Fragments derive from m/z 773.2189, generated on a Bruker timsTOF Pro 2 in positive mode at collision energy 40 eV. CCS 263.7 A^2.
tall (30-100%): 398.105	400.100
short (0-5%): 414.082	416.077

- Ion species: [2M+Na]+
- Neutral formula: C19H19ClFN3O2
- Annotated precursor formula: C38H38Cl2F2N6NaO4+
